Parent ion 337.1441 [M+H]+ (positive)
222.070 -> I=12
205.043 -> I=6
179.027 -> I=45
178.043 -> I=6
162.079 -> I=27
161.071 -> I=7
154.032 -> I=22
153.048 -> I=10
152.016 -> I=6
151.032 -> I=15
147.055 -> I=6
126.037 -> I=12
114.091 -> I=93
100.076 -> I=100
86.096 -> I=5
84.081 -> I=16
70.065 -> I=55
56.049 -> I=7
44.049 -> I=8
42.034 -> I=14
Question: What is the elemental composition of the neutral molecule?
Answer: C14H20N6O2S
Question: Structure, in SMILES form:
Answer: c1(C)c(C)sc(-n2cnnn2)c1C(=O)NCCN1CCOCC1
Question: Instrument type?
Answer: Orbitrap ID-X
Question: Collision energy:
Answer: NCE 60%
